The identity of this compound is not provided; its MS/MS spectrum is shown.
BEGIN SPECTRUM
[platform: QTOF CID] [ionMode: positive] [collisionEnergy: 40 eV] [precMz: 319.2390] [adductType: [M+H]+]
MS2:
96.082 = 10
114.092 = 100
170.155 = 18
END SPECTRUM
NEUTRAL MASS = 318.2307
FRAGMENTS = 170.155 C10H20NO+; 114.092 C6H12NO+; 96.082 C6H10N+
FORMULA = C19H30N2O2
RDBE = 6
SMILES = CCc1ccc(NC(=O)C(C)N2CCC(OC(C)(C)C)C2)cc1
NAME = 2-[(3S)-3-(tert-butoxy)pyrrolidin-1-yl]-N-(4-ethylphenyl)propanamide
